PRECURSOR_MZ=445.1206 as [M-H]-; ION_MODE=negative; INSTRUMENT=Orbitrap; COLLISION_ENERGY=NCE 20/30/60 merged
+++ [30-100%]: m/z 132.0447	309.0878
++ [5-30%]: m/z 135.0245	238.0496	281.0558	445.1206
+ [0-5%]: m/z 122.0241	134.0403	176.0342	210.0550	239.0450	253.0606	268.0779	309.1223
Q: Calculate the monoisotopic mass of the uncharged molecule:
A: 446.1278
Q: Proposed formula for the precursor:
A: C25H18FN2O5-
Q: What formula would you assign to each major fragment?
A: 309.0878 C17H13N2O4-; 281.0558 C15H9N2O4-; 238.0496 C14H8NO3-; 132.0447 C8H6NO-
Q: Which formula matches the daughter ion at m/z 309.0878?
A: C17H13N2O4-
Q: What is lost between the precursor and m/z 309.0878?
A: C8H5FO
Q: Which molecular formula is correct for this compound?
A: C25H19FN2O5
Q: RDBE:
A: 17
Q: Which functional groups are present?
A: amide; benzene ring; furan; aryl fluoride
Q: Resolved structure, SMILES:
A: N(C(=O)c1oc2ccccc2c1NC(=O)Cc1ccc(F)cc1)c1ccc2c(c1)OCCO2
